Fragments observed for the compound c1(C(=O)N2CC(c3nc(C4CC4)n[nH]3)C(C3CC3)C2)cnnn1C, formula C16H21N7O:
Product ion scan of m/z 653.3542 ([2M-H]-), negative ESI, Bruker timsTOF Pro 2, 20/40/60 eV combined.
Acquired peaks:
> 30 %: 326.1737 [C16H20N7O-] | 5–30 %: 217.1454 [C12H17N4-] | ≤ 5 %: 215.1290 [C12H15N4-]
CCS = 256.4
